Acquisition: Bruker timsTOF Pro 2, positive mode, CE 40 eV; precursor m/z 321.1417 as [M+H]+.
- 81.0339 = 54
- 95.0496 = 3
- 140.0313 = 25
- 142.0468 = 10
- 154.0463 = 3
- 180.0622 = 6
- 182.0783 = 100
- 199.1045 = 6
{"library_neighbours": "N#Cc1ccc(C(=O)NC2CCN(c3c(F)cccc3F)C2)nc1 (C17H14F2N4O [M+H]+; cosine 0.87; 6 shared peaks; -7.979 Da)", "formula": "C17H18F2N2O2", "precursor_ion": "C17H19F2N2O2+", "smiles": "C1(NC(=O)CCc2ccco2)CCN(c2ccc(F)cc2F)C1", "name": "N-[1-(2,4-difluorophenyl)pyrrolidin-3-yl]-3-(furan-2-yl)propanamide"}
